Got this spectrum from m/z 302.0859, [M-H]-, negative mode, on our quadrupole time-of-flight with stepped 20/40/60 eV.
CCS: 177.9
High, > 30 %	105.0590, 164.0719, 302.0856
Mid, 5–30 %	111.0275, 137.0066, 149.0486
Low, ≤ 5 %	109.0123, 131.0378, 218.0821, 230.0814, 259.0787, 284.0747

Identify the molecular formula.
C16H17NO3S
In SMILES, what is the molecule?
c1cc(C)c(NC(=O)CCc2cccs2)cc1C(=O)OC
